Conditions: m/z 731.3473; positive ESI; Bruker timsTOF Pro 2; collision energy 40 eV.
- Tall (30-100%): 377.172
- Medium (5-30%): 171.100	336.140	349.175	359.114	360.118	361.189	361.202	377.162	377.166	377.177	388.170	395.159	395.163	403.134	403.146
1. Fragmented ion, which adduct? [2M+Na]+
2. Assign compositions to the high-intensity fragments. 349.175 C17H22N6NaO+
3. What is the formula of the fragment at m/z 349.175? C17H22N6NaO+
4. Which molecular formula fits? C18H22N6O2
5. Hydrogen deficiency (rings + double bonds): 11
6. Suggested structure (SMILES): o1nc(-c2coc(CCC)n2)nc1C1CCc2nnn(C3CCC3)c2C1
